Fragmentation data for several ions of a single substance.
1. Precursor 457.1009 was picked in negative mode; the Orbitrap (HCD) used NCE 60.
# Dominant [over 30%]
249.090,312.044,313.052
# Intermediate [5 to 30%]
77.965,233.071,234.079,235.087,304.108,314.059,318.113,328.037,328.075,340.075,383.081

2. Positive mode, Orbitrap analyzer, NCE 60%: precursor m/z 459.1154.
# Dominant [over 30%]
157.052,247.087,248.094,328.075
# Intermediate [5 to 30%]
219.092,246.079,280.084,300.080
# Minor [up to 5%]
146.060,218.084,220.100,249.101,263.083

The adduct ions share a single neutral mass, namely 458.1082 from 457.1009 as [M-H]-, 458.1081 from 459.1154 as [M+H]+.
Formula	C21H22N4O4S2
Fragments	from the [M+H]+ precursor, 328.075 C16H14N3O3S+, 300.080 C15H14N3O2S+, 247.087 C16H11N2O+, 219.092 C15H11N2+
Class	Organoheterocyclic compounds > Quinolines and derivatives > Quinoline carboxamides
Smiles	COc1cccc2c(Nc3ccc(S(N)(=O)=O)cc3)cc(C(=O)N3CCSCC3)nc12
Name	4-{[8-METHOXY-2-(THIOMORPHOLINE-4-CARBONYL)QUINOLIN-4-YL]AMINO}BENZENE-1-SULFONAMIDE
